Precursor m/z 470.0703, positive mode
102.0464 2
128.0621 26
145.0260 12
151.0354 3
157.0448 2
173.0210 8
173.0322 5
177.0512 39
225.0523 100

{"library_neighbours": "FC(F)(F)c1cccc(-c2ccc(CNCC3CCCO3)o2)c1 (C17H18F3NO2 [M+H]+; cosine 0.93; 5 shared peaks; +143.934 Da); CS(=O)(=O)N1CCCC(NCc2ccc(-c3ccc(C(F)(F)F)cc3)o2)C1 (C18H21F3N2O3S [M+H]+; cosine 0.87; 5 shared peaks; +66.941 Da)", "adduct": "[M+H]+", "formula": "C21H18F3NO4S2", "fragments": "225.0523 C12H8F3O+; 177.0512 C11H7F2+; 145.0260 C7H4F3+; 128.0621 C10H8+", "smiles": "O=C(c1cccs1)N(Cc1ccc(-c2cccc(C(F)(F)F)c2)o1)C1CCS(=O)(=O)C1", "instrument": "Orbitrap ID-X, MSn scans merged into one pseudo-MS2", "collision_energy": "stepped or merged NCE 15/20/40/60"}
